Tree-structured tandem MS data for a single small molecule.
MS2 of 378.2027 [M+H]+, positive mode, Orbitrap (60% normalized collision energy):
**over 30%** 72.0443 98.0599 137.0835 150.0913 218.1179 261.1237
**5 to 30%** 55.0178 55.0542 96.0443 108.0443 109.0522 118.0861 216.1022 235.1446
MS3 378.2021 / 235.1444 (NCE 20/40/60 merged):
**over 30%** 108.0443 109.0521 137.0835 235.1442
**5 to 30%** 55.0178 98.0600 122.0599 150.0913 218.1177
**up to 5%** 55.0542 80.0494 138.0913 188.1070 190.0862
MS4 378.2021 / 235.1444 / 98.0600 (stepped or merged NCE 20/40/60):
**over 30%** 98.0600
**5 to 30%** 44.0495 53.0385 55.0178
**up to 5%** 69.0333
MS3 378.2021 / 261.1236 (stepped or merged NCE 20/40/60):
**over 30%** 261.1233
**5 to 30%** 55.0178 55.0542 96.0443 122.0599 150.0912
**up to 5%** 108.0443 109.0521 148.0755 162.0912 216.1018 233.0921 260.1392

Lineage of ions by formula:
C19H28N3O5+, minus C6H9NO3 gives C13H19N2O2+, minus C8H11NO gives C5H8NO+
C19H28N3O5+, minus C5H11NO2 gives C14H17N2O3+
Composition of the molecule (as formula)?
C19H27N3O5
Elucidated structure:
CCOC(=O)CCNC(=O)NCC1CC(=O)N(c2ccc(OCC)cc2)C1
